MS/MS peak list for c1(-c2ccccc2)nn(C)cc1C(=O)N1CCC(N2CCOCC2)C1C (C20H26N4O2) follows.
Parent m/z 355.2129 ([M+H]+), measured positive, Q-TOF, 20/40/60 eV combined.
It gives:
m/z intensité attribution
116.050 55
130.066 21
142.053 50 C9H6N2+
144.045 60
185.072 999 C11H9N2O+
268.145 24 C16H18N3O+
355.213 178 C20H27N4O2+
CCS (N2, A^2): 184.7
